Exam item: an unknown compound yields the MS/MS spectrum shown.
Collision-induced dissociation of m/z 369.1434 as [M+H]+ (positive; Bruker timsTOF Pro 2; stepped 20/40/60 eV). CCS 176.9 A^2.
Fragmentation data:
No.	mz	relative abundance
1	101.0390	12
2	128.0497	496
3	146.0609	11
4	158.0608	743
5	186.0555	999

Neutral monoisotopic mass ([M+H]+): 369.1434 - 1.0073 = 368.1361 Da
formula_candidates=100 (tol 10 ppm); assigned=C18H19F3N2O3; error=+3.7 ppm; rdbe=9
Fragment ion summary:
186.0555 C11H8NO2+, loss of C7H12F3NO
128.0497 C9H6N+, loss of C9H14F3NO3
Which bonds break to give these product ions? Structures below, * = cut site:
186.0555 *C(=O)Cn1ccc2ccccc2c1=O
Hence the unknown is O=C(Cn1ccc2ccccc2c1=O)N1CCCC(O)(C(F)(F)F)CC1, corresponding to C18H19F3N2O3.
